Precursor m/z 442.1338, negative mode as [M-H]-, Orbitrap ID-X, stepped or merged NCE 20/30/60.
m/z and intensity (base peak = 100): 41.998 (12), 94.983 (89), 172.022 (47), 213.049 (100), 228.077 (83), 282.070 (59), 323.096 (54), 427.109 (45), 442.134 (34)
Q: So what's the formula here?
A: C24H21N5O2S
Q: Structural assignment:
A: Cc1nn(-c2ccccc2)c2sc(C(=O)Nc3c(C)n(C)n(-c4ccccc4)c3=O)cc12
